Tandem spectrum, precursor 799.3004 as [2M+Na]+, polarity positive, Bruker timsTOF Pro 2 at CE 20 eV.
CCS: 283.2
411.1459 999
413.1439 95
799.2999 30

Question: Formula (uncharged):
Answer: C21H25ClN2O3
Question: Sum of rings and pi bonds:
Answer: 10
